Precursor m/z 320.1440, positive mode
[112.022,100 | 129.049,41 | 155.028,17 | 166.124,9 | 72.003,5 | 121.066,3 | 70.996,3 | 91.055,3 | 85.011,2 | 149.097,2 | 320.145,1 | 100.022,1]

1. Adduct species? [M+H]+
2. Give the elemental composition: C16H21N3O2S
3. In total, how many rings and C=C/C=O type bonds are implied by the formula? 8
4. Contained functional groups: urea; benzene ring; thiazole
5. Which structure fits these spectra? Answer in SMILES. Cc1ccc(OCC(C)NC(=O)NCc2nc(C)cs2)cc1
6. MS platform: Bruker timsTOF Pro 2
7. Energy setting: stepped 20/40/60 eV
